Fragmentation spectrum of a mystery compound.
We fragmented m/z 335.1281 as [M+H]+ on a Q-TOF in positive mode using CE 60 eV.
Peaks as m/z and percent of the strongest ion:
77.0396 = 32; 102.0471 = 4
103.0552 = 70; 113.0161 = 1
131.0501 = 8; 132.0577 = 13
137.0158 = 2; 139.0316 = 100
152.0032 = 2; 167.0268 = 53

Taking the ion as [M+H]+, the neutral mass is 335.1281 - 1.0073 = 334.1208 Da.
75 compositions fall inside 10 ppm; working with C16H19ClN4O2 (+3.5 ppm; RDBE 9).
What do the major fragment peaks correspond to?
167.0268 C9H8ClO+, loss of C7H12N4O
139.0316 C8H8Cl+, loss of C8H12N4O2
131.0501 C9H7O+, loss of C7H13ClN4O
103.0552 C8H7+, loss of C8H13ClN4O2
77.0396 C6H5+, loss of C10H15ClN4O2; phenyl
Bond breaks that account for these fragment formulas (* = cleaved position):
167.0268 *Cc1cc(Cl)cc2c1OCC2
131.0501 *Cc1cc(*)cc2c1OCC2
It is 1-[(5-chloro-2,3-dihydro-1-benzofuran-7-yl)methyl]-3-[(1H-1,2,3-triazol-1-yl)methyl]pyrrolidin-3-ol, C16H19ClN4O2; SMILES string OC1(Cn2ccnn2)CCN(Cc2cc(Cl)cc3c2OCC3)C1.
